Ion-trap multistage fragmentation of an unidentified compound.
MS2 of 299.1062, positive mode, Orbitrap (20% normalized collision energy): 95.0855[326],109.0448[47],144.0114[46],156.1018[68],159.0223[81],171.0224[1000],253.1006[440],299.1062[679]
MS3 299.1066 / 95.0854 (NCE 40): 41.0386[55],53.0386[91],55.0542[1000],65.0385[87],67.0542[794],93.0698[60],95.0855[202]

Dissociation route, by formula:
C13H19N2O4S+, minus C6H8N2O4S gives C7H11+
Which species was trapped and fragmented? [M+H]+
Based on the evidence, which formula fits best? C13H18N2O4S
Deduced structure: C1CC(CNS(=O)(=O)c2cccnc2)CCC1C(=O)O
Identified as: (1r,4r)-4-[(pyridine-3-sulfonamido)methyl]cyclohexane-1-carboxylic acid
